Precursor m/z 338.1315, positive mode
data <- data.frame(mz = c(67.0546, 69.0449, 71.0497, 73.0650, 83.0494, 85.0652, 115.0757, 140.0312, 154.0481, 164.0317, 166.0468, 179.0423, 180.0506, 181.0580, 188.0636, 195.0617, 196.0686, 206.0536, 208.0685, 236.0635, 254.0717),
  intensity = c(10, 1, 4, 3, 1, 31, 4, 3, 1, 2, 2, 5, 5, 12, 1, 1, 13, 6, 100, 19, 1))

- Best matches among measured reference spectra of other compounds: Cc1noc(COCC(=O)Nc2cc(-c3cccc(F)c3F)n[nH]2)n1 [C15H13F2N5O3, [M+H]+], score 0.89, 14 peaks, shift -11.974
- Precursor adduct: [M+H]+
- Provide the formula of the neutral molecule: C16H17F2N3O3
- Formula, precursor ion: C16H18F2N3O3+
- Assign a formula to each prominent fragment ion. 236.0635 C11H8F2N3O+, 208.0685 C10H8F2N3+, 206.0536 C10H6F2N3+, 196.0686 C9H8F2N3+, 181.0580 C9H7F2N2+, 179.0423 C9H5F2N2+, 85.0652 C5H9O+, 67.0546 C5H7+
- What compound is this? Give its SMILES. O=C(COCC1CCCO1)Nc1cc(-c2c(F)cccc2F)[nH]n1
- MS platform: Bruker timsTOF Pro 2
- CE: 40 eV
- Collision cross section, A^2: 173.4
